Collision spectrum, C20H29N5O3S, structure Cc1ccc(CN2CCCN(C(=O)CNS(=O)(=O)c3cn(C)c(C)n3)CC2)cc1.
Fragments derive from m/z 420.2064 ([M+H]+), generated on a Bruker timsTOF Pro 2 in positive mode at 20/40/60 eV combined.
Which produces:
[105.0702, 100] "C8H9+"; [420.2074, 75] "C20H30N5O3S+"; [201.1390, 9] "C13H17N2+"; [77.0388, 6] "C6H5+"; [79.0545, 6] "C6H7+"; [97.0763, 6] "C5H9N2+"; [103.0545, 5] "C8H7+"; [316.1440, 4] "C12H22N5O3S+"; [143.0278, 4] "C5H7N2OS+"; [159.0226, 4]; [188.0493, 3]
Ion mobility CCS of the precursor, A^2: 197.0
